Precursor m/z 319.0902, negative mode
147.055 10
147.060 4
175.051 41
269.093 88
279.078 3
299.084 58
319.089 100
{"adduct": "[M-H]-", "candidate_formulas": "C16H14F2N2O3 (+0.7 ppm), C13H21ClF4S (-4.3 ppm), C15H19ClF2O3 (-5.0 ppm), C14H13F5N2O (+8.3 ppm); 74 CHNOPSFCl formulas within 10 ppm", "formula": "C16H14F2N2O3", "fragments": "299.084 C16H12FN2O3-; 279.078 C16H11N2O3-; 269.093 C15H13N2O3-; 175.051 C9H7N2O2-; 147.055 C8H7N2O-", "neutral_losses": "FH (hydrogen fluoride) to 299.084", "groups": "amide, benzene ring", "smiles": "NC(=O)c1cccc(CNC(=O)c2cccc(OC(F)F)c2)c1", "instrument": "Bruker timsTOF Pro 2", "collision_energy": "20 eV", "ccs": "178.6"}
